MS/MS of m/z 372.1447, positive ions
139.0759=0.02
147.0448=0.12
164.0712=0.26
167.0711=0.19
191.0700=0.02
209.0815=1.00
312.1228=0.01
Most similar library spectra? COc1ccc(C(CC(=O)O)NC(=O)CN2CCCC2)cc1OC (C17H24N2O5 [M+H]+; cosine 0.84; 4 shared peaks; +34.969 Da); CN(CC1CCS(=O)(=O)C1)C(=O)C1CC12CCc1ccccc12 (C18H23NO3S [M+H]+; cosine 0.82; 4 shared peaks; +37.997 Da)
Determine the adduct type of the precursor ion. [M+H]+
Proposed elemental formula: C20H21NO6
Which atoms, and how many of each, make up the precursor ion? C20H22NO6+
Main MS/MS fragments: 209.0815 C11H13O4+; 167.0711 C9H11O3+; 164.0712 C9H10NO2+
Proposed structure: COc1ccc(C(CC(=O)O)NC(=O)c2ccc3c(c2)CCO3)cc1OC
Instrument: Bruker timsTOF Pro 2
CE: 20 eV
Collision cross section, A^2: 193.2
